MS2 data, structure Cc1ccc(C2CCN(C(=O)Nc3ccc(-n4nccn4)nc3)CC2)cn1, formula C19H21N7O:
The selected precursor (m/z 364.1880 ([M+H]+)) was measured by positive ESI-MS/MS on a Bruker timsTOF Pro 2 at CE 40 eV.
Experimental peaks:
strong (>30%): 188.057 161.046
medium (5-30%): 177.139 134.035
weak (<5%): 122.097 119.024
Collision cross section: 179.6
